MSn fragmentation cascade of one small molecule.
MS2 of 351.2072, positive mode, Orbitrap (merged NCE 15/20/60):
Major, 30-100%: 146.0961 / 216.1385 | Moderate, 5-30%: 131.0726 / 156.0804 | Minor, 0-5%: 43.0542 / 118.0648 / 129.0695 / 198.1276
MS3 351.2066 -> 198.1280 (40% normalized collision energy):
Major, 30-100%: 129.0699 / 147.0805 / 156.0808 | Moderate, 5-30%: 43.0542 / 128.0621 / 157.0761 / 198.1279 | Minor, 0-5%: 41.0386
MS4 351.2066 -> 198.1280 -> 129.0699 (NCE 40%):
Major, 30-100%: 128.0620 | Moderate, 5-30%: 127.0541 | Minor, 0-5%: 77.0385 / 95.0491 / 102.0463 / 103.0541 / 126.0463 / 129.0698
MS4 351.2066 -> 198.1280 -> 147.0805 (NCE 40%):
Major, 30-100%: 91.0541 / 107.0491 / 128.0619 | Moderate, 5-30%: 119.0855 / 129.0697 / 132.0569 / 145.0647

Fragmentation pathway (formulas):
C22H27N2O2+ -(C8H11NO2)-> C14H16N+ -(C4H7N)-> C10H9+
Precursor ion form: [M+H]+. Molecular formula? C22H26N2O2. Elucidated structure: CC(=O)N(c1ccccc1)C1CC(C)N(C(=O)C(C)C)c2ccccc21. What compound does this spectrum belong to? N-[2-methyl-1-(2-methylpropanoyl)-3,4-dihydro-2H-quinolin-4-yl]-N-phenylacetamide.
